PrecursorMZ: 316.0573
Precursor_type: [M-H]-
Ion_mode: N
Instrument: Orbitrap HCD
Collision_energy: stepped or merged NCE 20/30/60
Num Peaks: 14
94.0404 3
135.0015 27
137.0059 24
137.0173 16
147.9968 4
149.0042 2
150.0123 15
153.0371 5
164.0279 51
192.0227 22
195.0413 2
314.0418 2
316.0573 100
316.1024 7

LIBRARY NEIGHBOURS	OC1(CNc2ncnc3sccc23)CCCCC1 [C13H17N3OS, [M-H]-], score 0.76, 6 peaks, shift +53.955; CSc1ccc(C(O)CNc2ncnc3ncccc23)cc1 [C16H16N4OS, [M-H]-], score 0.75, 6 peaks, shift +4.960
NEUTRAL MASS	317.0657
CANDIDATE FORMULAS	C16H16NO2PS (+2.0 ppm), C9H12ClN7O4 (+2.0 ppm), C15H15N3OS2 (-3.4 ppm), C15H7N7O2 (-4.9 ppm), C14H14ClF2NO3 (+4.9 ppm); 31 CHNOPSFCl formulas within 5 ppm
FORMULA	C15H15N3OS2
GROUPS	alcohol, thioether, benzene ring, thiophene, pyrimidine
SMILES	CSc1ccc(C(O)CNc2ncnc3ccsc23)cc1
